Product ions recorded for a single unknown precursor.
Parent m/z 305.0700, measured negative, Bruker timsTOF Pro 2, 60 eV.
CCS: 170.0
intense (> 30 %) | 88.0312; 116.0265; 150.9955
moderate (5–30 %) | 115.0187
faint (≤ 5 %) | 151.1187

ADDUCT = [M-H]-
FORMULA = C15H15ClN2O3
RDBE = 9
SMILES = CC1NC(=O)CCC1NC(=O)c1c(Cl)oc2ccccc12
